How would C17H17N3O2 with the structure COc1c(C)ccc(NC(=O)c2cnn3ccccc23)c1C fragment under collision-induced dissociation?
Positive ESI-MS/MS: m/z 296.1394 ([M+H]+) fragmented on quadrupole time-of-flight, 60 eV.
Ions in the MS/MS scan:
78.0347 (3), 90.0347 (47), 92.0502 (3), 117.0455 (51), 145.0405 (100)
